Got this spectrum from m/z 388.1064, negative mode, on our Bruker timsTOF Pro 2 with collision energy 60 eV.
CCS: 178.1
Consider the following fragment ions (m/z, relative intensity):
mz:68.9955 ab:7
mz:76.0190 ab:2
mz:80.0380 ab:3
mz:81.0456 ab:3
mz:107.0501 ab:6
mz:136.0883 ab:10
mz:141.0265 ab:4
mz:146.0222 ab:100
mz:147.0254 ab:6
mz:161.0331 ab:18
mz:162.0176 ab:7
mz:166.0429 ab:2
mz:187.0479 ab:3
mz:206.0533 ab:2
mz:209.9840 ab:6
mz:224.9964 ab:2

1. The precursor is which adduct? [M-H]-
2. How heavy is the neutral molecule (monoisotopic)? 389.1133
3. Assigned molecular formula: C15H18F3N5O2S
4. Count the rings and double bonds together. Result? 8
5. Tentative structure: CCN1CCN(S(=O)(=O)c2ccc(C(F)(F)F)nc2)CC1c1ncc[nH]1
